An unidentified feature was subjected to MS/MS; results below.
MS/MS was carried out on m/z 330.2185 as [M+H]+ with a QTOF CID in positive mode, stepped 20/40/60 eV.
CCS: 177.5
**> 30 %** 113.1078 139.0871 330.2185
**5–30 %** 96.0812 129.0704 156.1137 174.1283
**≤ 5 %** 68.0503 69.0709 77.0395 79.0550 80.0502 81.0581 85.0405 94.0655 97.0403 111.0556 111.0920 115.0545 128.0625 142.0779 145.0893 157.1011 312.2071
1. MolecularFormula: C19H27N3O2
2. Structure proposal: CCC1(CNC(=O)N2CC3CCC2CN3)OCCc2ccccc21
